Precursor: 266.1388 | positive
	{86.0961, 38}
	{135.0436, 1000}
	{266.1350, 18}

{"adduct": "[M+H]+", "candidate_formulas": "C14H19NO4 (+0.4 ppm), C12H21F2NOS (+1.3 ppm), C7H19N7O2S (-2.2 ppm), C9H20ClN5O2 (+3.7 ppm); 8 CHNOPSFCl formulas within 5 ppm", "formula": "C14H19NO4", "fragments": "135.0436 C8H7O2+, 86.0961 C5H12N+", "class": "Carboxylic acids and derivatives / Amino acids, peptides, and analogues", "groups": "carboxylic acid; amide; methoxy; benzene ring", "smiles": "COc1ccc(C(=O)NC(CC(C)C)C(=O)O)cc1", "instrument": "Orbitrap ID-X", "collision_energy": "15% (normalized)"}
